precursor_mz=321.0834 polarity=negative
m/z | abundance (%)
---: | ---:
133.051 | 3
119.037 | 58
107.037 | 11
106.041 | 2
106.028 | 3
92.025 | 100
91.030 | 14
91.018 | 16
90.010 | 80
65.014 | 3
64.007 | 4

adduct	[M-H]-
candidate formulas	C14H15FN4O2S (+2.2 ppm), C7H18ClF2N6O2P (+6.6 ppm), C11H19FN4O2S2 (-8.3 ppm); 74 CHNOPSFCl formulas within 10 ppm
formula	C14H15FN4O2S
groups	nitrile; sulfonamide; benzene ring; pyrazole; aryl fluoride
smiles	CCn1ncc(C#N)c1NS(=O)(=O)Cc1ccc(C)c(F)c1
instrument	Bruker timsTOF Pro 2
collision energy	60 eV
ccs	170.9
